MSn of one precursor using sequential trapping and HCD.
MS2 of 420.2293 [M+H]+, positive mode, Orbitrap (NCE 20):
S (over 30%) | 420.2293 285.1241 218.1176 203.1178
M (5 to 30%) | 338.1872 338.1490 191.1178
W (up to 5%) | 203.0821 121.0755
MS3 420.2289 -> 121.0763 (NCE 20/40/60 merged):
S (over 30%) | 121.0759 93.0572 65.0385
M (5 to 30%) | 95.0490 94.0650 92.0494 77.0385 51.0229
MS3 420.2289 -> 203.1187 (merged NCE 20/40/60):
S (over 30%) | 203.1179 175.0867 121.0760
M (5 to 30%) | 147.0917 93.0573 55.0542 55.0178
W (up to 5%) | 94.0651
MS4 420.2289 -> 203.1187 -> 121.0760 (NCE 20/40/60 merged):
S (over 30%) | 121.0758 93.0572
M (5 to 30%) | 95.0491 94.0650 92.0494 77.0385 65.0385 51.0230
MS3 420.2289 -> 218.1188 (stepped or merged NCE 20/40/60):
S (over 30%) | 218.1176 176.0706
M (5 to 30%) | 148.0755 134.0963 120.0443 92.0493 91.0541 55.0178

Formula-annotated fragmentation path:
C25H30N3O3+ -(C18H21NO3)-> C7H9N2+
C25H30N3O3+ -(C13H15NO2)-> C12H15N2O+ -(C5H6O)-> C7H9N2+
C25H30N3O3+ -(C12H14N2O)-> C13H16NO2+
FORMULA	C25H29N3O3
SMILES	CC(C)c1ccc(NC(=O)C2CC(=O)N(c3cccc(NC(=O)C4CCC4)c3)C2)cc1
NAME	1-(3-CYCLOBUTANEAMIDOPHENYL)-5-OXO-N-[4-(PROPAN-2-YL)PHENYL]PYRROLIDINE-3-CARBOXAMIDE
